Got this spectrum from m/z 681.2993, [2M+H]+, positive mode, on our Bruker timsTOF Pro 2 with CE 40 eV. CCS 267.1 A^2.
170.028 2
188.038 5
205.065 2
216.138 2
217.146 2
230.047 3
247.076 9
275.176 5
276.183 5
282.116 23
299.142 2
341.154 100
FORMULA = C16H24N2O4S
SMILES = C1CCC12CC(NC(=O)C1CCS(=O)(=O)C13CN(C(C)=O)C3)C2
